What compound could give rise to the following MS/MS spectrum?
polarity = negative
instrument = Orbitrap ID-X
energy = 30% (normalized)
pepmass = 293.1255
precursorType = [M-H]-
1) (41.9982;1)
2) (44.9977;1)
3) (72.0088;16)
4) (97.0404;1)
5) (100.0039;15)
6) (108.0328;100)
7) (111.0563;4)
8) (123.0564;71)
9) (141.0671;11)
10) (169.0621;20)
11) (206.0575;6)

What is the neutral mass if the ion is [M-H]-? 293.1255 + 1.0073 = 294.1328 Da.
Filtering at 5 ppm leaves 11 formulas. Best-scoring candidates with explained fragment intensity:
C13H18N4O4 -0.1 ppm, 100%
C11H20F2N4OS +0.6 ppm, 89%
C8H19ClN8O2 +2.8 ppm, 94%
C10H19FN4O5 -4.0 ppm, 97%
C8H18F4N4O3 +4.3 ppm, 3%
The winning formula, C13H18N4O4, shows a -0.1 ppm deviation and RDBE 7.
Fragment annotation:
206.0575 C9H8N3O3-, loss of morpholine (C4H9NO)
169.0621 C7H9N2O3-, loss of C6H8N2O
141.0671 C6H9N2O2-, loss of C7H8N2O2
123.0564 C6H7N2O-, loss of C7H10N2O3
108.0328 C5H4N2O-, loss of C8H13N2O3
Structure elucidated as COc1ccc(NC(=O)NCC(=O)N2CCOCC2)cn1; its formula is C13H18N4O4.
